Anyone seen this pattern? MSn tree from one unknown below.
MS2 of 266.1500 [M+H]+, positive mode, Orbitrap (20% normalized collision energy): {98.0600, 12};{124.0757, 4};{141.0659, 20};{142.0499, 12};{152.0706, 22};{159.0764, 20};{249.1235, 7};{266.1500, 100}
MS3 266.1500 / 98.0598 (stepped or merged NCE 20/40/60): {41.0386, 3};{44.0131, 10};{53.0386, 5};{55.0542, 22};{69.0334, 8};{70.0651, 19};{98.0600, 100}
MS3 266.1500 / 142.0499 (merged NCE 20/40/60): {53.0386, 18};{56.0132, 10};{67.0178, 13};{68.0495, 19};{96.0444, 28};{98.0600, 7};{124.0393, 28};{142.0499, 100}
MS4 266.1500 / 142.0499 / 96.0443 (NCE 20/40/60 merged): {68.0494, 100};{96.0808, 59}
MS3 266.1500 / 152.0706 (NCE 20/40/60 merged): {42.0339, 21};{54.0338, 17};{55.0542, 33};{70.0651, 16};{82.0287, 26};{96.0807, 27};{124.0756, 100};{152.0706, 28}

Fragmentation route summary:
C13H20N3O3+, minus C8H12N2O2 gives C5H8NO+
C13H20N3O3+, minus C5H10N2O gives C8H10NO2+
Q: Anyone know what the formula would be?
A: C13H19N3O3
Q: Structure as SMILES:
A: Cc1nc(C(C)C)oc1C(=O)N1CCC(C(N)=O)C1
